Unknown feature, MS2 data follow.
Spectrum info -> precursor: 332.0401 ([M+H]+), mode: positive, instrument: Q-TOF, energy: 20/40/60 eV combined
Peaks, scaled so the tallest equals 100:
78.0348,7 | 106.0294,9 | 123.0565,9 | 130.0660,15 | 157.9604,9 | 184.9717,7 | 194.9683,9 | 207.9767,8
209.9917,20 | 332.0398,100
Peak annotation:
209.9917 C9H9BrN+, 157.9604 C5H5BrN+, 130.0660 C9H8N+
What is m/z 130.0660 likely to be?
C9H8N+
Elemental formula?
C15H14BrN3O
Ring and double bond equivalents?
10
Groups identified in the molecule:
amide, pyridine, aryl bromide
Q: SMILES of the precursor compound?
O=C(NC(c1cncc(Br)c1)C1CC1)c1ccncc1
